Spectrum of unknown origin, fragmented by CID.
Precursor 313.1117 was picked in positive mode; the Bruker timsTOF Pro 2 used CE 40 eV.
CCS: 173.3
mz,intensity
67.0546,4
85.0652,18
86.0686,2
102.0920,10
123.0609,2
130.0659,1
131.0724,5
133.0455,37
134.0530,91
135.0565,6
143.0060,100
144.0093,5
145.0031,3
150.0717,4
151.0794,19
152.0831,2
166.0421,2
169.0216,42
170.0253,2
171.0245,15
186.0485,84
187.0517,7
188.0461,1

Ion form [M+H]+; neutral M computed as 313.1117 - 1.0073 = 312.1044.
formula_candidates=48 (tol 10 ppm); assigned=C15H18ClFN2O2; error=+1.1 ppm; rdbe=7
Taking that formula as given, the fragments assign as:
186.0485 C9H10ClFN+, loss of C6H9NO2
169.0216 C9H7ClF+, loss of C6H12N2O2
143.0060 C7H5ClF+, loss of C8H14N2O2
134.0530 C9H7F+, loss of C6H12ClN2O2
133.0455 C9H6F+, loss of C6H13ClN2O2
Fragmentation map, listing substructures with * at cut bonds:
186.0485 *NC1CC1c1ccc(Cl)c(F)c1
169.0216 *C1CC1c1ccc(Cl)c(F)c1
143.0060 *C(*)c1ccc(Cl)c(F)c1
134.0530 *c1ccc(C2CC2*)cc1F
Identified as O=C(NC1CCOCC1)NC1CC1c1ccc(Cl)c(F)c1 (molecular formula C15H18ClFN2O2).
